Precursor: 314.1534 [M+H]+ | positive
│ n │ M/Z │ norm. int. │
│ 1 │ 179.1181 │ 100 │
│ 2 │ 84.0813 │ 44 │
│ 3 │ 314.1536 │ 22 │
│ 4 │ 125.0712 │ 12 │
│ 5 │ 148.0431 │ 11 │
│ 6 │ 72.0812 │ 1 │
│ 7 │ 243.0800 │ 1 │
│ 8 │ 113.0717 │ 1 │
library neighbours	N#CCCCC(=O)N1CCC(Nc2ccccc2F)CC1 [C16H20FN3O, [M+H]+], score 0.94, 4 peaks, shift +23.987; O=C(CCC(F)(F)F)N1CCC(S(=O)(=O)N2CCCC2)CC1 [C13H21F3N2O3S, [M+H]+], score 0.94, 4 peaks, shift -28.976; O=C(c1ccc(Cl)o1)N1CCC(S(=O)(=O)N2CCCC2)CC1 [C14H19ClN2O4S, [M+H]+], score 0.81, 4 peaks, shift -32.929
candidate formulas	C14H23N3O3S (+0.4 ppm), C12H25F2N3S2 (+1.0 ppm), C19H20FNO2 (-5.4 ppm), C10H25ClN5O2P (+8.6 ppm); 33 CHNOPSFCl formulas within 10 ppm
formula	C14H23N3O3S
fragments	179.1181 C10H15N2O+, 148.0431 C5H10NO2S+, 125.0712 C6H9N2O+, 84.0813 C5H10N+
diagnostic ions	84.0813 = tetrahydropyridinium (piperidine type)
smiles	N#CCCCC(=O)N1CCC(S(=O)(=O)N2CCCC2)CC1
instrument	Bruker timsTOF Pro 2
collision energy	20 eV
ccs	166.6
